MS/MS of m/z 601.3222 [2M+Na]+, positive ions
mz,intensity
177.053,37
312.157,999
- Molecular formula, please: C17H23NO3
- Top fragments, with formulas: 312.157 C17H23NNaO3+, 177.053 C8H10NaO3+
- Structure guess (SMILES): Cc1ccccc1C(C)NC(=O)C1CCCC(C(=O)O)C1
- Instrument: Bruker timsTOF Pro 2
- Which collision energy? stepped 20/40/60 eV
- Collision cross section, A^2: 233.8
